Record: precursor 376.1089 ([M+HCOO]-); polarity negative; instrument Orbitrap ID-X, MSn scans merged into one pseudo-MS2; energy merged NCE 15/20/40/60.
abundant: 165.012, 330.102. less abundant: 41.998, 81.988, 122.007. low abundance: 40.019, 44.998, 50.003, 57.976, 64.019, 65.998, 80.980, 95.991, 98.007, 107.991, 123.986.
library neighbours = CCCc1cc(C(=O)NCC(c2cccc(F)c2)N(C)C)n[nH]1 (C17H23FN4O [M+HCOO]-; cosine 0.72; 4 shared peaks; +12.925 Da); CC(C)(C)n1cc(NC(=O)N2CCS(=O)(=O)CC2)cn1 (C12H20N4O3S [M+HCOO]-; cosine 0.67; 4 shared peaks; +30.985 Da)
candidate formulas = C15H23ClNO3P (+0.9 ppm), C15H17N5O2S (+1.2 ppm), C9H23Cl2N7S (-1.7 ppm), C14H19ClFN3O3 (+2.4 ppm), C13H22N3O3PS (-3.8 ppm); 28 CHNOPSFCl formulas within 5 ppm
formula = C15H17N5O2S
diagnostic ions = 41.998 = cyanate
smiles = CCn1nccc1C(=O)NCCn1c(C)nc2sccc2c1=O
